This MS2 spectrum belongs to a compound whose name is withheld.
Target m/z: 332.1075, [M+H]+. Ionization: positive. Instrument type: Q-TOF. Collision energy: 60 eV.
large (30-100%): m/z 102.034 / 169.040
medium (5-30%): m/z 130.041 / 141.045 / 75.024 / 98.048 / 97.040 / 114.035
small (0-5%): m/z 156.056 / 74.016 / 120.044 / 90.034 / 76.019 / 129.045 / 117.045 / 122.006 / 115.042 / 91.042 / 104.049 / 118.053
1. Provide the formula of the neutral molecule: C16H17N3O3S
2. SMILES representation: C(#N)c1cccc(S(=O)(=O)N(CC2CCC2)c2cc(C)on2)c1
3. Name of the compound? 3-cyano-N-(cyclobutylmethyl)-N-(5-methyl-1,2-oxazol-3-yl)benzene-1-sulfonamide
